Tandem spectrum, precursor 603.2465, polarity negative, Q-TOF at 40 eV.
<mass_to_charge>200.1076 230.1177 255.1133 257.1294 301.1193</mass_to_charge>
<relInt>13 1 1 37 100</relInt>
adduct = [2M-H]-
neutral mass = 302.1267
formula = C16H18N2O4
smiles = O=C(O)CNC(=O)c1ccc(NC(=O)C2CC3(CC3)C2)cc1
